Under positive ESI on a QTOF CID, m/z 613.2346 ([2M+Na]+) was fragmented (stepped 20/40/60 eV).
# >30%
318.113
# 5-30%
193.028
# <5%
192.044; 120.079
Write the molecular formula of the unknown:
C15H18FNO4
Identity:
1-(2-fluoro-3-methoxybenzamido)cyclohexane-1-carboxylic acid
Resolved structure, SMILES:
O(C)c1cccc(C(=O)NC2(C(=O)O)CCCCC2)c1F
